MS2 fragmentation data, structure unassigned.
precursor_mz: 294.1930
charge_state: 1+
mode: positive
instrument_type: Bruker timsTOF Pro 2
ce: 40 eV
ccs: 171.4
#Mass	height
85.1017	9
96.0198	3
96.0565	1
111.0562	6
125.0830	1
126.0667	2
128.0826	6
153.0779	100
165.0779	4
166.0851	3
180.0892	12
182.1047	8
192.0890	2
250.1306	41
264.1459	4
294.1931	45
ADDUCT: [M+H]+
NEUTRAL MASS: 293.1852
PRECURSOR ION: C14H24N5O2+
FRAGMENTS: 264.1459 C12H18N5O2+, 250.1306 C11H16N5O2+, 182.1047 C7H12N5O+, 180.0892 C7H10N5O+, 165.0779 C7H9N4O+, 153.0779 C6H9N4O+, 96.0198 C3H2N3O+, 85.1017 C6H13+
FORMULA: C14H23N5O2
RDBE: 6
GROUPS: amide, lactam
SMILES: CCC(C)(CC)C(=O)NCc1nnc2n1CCN(C)C2=O
